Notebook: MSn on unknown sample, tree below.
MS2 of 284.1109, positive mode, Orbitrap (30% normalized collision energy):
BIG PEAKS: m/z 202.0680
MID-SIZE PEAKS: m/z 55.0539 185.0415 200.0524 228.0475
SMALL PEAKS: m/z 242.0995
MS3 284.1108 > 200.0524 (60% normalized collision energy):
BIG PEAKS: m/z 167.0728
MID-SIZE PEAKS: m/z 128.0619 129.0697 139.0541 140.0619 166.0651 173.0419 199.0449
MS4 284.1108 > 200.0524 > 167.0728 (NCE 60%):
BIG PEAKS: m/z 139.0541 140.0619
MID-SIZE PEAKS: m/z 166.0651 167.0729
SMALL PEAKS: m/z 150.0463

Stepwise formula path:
C17H18NOS+ -(C5H8O)-> C12H10NS+ -(HS)-> C12H9N+
adduct: [M+H-H2O]+
formula: C17H19NO2S
smiles: O=C(CC1CC1)NCC(O)c1ccc(-c2cccs2)cc1
